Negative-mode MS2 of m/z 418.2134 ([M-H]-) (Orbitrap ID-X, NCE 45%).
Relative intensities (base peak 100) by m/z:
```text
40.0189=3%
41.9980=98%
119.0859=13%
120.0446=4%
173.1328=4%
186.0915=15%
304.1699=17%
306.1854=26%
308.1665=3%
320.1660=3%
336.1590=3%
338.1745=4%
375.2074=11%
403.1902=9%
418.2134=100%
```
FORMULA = C25H29N3O3
SMILES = Cc1ccc(CC2CCN(C(=O)c3ccc(C4(C)NC(=O)NC4=O)cc3)CC2)cc1C
